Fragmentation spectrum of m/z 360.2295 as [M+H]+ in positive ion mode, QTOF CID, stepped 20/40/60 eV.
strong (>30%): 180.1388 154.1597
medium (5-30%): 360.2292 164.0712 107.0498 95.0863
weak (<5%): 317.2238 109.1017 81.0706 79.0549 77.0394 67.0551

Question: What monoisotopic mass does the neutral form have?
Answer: 359.2209
Question: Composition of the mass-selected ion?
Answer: C20H30N3O3+
Question: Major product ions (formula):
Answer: 180.1388 C11H18NO+, 164.0712 C9H10NO2+, 154.1597 C10H20N+, 107.0498 C7H7O+, 95.0863 C7H11+
Question: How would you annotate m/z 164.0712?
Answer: C9H10NO2+
Question: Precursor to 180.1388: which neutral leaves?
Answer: C9H12N2O2
Question: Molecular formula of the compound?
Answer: C20H29N3O3
Question: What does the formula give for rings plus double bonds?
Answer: 8
Question: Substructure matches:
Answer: amide; urea; benzene ring; piperidine
Question: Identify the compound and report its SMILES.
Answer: NC(=O)COc1cccc(CNC(=O)N2CCC(C3CCCC3)CC2)c1
